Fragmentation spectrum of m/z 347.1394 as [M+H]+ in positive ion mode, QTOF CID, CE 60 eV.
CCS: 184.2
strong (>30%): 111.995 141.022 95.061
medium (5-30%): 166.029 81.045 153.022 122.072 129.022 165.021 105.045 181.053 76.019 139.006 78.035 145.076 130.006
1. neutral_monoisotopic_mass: 346.1309
2. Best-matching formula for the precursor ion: C16H20ClN6O+
3. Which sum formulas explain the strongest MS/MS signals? 153.022 C7H6ClN2+; 141.022 C6H6ClN2+; 111.995 C5H3ClN+; 95.061 C5H7N2+; 81.045 C4H5N2+
4. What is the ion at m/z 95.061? C5H7N2+
5. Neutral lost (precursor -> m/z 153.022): C9H14N4O
6. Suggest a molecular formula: C16H19ClN6O
7. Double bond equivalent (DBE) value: 10
8. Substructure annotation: amide, aniline nitrogen, pyridine, pyrrolidine, pyrimidine, aryl chloride
9. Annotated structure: CNc1nc(C)cc(C(=O)NC2CCN(c3ncccc3Cl)C2)n1
